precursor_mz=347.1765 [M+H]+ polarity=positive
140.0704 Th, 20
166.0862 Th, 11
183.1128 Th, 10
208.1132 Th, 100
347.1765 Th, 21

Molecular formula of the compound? C19H23FN2O3. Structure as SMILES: COc1cc(C)n(CCNC(=O)CCc2ccc(F)c(C)c2)c(=O)c1. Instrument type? Orbitrap ID-X. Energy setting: NCE 20%.
